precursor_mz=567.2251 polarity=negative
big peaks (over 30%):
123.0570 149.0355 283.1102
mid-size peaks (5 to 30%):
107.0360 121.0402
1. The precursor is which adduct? [2M-H]-
2. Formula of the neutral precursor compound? C16H16N2O3
3. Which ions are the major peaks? 283.1102 C16H15N2O3-, 149.0355 C7H5N2O2-, 123.0570 C6H7N2O-, 121.0402 C6H5N2O-
4. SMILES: O=C(NCc1cncc(O)c1)C1OCCc2ccccc21
5. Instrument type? Bruker timsTOF Pro 2
6. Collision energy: 60 eV
7. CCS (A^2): 237.9
